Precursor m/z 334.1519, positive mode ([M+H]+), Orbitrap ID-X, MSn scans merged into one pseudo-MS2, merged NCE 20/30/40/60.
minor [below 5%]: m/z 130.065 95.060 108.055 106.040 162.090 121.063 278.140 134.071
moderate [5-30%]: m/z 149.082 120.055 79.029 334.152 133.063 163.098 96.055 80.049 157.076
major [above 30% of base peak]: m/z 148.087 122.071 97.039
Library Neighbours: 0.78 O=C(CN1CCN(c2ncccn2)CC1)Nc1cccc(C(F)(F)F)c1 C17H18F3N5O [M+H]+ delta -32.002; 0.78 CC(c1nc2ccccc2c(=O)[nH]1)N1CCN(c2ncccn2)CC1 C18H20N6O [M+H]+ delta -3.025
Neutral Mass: 333.1450
Candidate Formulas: C8H16F5N9 (-0.8 ppm), C16H15N9 (-1.3 ppm), C11H26F2N3O2PS (-1.6 ppm), C18H18F3N3 (-2.0 ppm), C14H27Cl2F2NO (+2.5 ppm); 22 CHNOPSFCl formulas within 5 ppm
Formula: C16H15N9
Fragments: 163.098 C8H11N4+; 149.082 C7H9N4+; 148.087 C8H10N3+; 133.063 C7H7N3+; 122.071 C6H8N3+; 120.055 C6H6N3+; 96.055 C4H6N3+; 79.029 C4H3N2+
Name: 2-(4-{[1,2,3,4]TETRAZOLO[5,1-A]PHTHALAZIN-6-YL}PIPERAZIN-1-YL)PYRIMIDINE
Smiles: c1cnc(N2CCN(c3nn4nnnc4c4ccccc34)CC2)nc1
